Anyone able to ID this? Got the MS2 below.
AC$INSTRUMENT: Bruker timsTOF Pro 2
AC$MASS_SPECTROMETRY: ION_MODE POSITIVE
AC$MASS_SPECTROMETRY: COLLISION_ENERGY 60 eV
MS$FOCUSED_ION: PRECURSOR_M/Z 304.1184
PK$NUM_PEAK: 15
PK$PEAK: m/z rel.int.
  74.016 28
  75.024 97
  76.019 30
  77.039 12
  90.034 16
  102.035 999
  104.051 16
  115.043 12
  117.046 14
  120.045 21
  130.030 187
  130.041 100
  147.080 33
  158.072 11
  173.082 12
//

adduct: [M+H]+
formula: C17H13N5O
groups: amide; nitrile; benzene ring
smiles: Cn1cnc(-c2cccc(NC(=O)c3cccc(C#N)c3)c2)n1
